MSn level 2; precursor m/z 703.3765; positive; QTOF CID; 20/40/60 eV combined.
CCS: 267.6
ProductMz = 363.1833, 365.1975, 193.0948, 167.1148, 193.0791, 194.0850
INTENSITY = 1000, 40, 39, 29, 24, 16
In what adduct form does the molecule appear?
[2M+Na]+
Formula:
C16H28N4O2S
State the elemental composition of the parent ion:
C32H56N8NaO4S2+
Main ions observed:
193.0948 C8H14N2NaO2+
What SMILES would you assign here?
CC(C)(C)NC(=O)C(C)NC(=O)NCc1csc(C(C)(C)C)n1
